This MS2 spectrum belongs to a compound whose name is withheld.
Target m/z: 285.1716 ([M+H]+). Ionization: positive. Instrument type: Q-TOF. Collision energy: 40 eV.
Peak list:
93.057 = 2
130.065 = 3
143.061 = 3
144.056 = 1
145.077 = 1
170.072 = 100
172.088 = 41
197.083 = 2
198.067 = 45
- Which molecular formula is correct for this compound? C16H20N4O
- Structure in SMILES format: CC(C)C(C)NC(=O)c1cccc(Nc2ncccn2)c1
